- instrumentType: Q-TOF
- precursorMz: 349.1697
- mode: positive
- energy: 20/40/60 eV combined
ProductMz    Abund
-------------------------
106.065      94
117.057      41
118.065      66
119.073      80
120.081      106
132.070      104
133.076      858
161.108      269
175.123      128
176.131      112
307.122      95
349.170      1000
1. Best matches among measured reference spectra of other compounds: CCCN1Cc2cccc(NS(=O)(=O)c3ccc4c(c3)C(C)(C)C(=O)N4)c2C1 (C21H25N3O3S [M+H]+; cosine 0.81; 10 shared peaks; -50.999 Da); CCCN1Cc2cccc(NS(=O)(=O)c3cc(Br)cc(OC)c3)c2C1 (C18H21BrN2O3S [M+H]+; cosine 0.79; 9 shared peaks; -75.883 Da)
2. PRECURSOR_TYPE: [M+H]+
3. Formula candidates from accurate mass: C12H27F2N2O5P (-0.4 ppm), C17H24N4O2S (+1.2 ppm), C14H22F6N2O (-3.5 ppm), C13H24N4O7 (-6.0 ppm); 57 CHNOPSFCl formulas within 10 ppm
4. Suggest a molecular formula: C17H24N4O2S
5. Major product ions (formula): 175.123 C11H15N2+, 161.108 C10H13N2+, 133.076 C8H9N2+
6. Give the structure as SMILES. CC(C)N1Cc2cccc(NS(=O)(=O)c3cn(C(C)C)cn3)c2C1
